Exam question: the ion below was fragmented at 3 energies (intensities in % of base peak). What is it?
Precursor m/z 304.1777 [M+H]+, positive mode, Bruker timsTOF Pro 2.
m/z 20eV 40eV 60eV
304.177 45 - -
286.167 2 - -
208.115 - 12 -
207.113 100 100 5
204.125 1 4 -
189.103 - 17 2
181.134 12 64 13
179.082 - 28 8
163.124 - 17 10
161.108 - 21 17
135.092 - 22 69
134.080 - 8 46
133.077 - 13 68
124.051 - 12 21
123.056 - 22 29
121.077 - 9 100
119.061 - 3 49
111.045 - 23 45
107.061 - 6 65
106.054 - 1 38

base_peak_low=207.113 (C11H15N2O2+); base_peak_high=121.077 (C7H9N2+)
1. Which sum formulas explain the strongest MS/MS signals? 207.113 C11H15N2O2+; 189.103 C11H13N2O+; 181.134 C10H17N2O+; 179.082 C9H11N2O2+; 163.124 C10H15N2+; 161.108 C10H13N2+; 135.092 C8H11N2+; 133.077 C8H9N2+
2. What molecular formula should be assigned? C15H21N5O2
3. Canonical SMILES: c1(NC(=O)C2CCCOC2c2nccn2CC)ccn(C)n1
4. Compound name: (2R,3R)-2-(1-ethyl-1H-imidazol-2-yl)-N-(1-methyl-1H-pyrazol-3-yl)oxane-3-carboxamide
